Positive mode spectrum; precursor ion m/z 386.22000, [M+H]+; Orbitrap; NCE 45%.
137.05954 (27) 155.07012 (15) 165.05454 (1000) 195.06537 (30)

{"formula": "C20H27N5O3", "smiles": "c1(N2CCN(C(=O)c3ccc(OC)c(OC)c3)CC2)nc(C)cc(NCC)n1"}
